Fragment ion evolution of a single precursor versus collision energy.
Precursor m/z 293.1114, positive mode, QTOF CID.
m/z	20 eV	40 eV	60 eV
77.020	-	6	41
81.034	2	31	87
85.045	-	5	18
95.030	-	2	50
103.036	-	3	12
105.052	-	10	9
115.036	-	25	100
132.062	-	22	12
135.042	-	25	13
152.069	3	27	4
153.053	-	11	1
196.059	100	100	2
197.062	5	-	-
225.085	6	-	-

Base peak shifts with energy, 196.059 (C7H9F3NO2+) first, then 115.036 (C3H6F3O+) at the top of the ramp.
1. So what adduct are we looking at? [M+H]+
2. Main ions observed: 196.059 C7H9F3NO2+; 153.053 C6H8F3O+; 152.069 C6H9F3N+; 135.042 C6H6F3+; 132.062 C6H8F2N+; 115.036 C3H6F3O+; 105.052 C5H7F2+; 103.036 C5H5F2+
3. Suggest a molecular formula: C12H15F3N2O3
4. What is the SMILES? o1cccc1CNC(=O)N1CCC(O)(C(F)(F)F)CC1
